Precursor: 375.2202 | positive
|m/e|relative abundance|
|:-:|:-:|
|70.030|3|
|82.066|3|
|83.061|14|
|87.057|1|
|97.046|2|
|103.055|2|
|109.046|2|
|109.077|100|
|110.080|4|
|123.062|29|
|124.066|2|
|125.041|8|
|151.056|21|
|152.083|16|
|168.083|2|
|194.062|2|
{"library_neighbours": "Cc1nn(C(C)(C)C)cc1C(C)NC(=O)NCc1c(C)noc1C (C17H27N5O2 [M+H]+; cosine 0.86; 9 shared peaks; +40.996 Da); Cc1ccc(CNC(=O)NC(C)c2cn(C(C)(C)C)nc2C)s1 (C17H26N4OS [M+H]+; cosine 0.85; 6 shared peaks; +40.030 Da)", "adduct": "[M+H]+", "formula": "C20H27FN4O2", "fragments": "151.056 C9H8FO+; 125.041 C7H6FO+; 123.062 C8H8F+; 83.061 C4H7N2+", "diagnostic_ions": "109.046 = fluorobenzyl", "smiles": "Cc1nn(C(C)(C)C)cc1C(C)NC(=O)N1CCOc2cccc(F)c2C1", "instrument": "Bruker timsTOF Pro 2", "collision_energy": "60 eV", "ccs": "186.9"}
